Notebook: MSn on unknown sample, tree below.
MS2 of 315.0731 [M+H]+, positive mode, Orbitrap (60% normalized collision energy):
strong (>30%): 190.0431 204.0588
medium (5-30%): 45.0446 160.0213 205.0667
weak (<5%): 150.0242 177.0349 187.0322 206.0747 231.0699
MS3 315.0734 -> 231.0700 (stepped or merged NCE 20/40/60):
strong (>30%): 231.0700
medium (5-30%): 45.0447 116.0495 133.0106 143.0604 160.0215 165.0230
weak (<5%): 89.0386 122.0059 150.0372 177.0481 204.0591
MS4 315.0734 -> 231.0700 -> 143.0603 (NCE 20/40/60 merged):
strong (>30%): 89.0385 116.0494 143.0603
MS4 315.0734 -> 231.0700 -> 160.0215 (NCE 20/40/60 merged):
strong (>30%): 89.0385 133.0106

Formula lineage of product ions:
C15H15N4S2+ -(C4H4S)-> C11H11N4S+ -(C2H5N3)-> C9H6NS+
Q: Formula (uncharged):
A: C15H14N4S2
Q: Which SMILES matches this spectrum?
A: C(=NNc1ncnc2sc3c(c12)CCCC3)c1cccs1
